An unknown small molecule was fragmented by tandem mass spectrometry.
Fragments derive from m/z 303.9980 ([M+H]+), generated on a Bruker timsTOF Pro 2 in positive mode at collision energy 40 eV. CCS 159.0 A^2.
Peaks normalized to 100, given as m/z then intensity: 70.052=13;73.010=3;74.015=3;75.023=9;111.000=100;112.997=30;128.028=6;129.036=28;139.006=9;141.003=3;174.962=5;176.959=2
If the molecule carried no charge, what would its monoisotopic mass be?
302.9903
Calculated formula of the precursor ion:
C10H11ClN3O2S2+
What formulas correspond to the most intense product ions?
174.962 C4H3N2O2S2+; 128.028 C4H6N3S+; 111.000 C6H4Cl+; 75.023 C6H3+
What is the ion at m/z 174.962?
C4H3N2O2S2+
The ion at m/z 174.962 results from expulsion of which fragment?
C6H8ClN
Best-fit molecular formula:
C10H10ClN3O2S2
SMILES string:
CCc1nnc(NS(=O)(=O)c2ccccc2Cl)s1
